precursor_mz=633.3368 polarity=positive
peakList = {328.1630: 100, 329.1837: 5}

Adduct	[2M+Na]+
Formula	C16H23N3O3
Fragments	328.1630 C16H23N3NaO3+
Instrument	Bruker timsTOF Pro 2
Collision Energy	20 eV
Ccs	235.7
